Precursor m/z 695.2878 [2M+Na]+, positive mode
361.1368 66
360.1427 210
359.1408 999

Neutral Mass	336.1508
Formula	C17H24N2O3S
Precursor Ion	C34H48N4NaO6S2+
Instrument	Bruker timsTOF Pro 2
Collision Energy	40 eV
Ccs	264.7
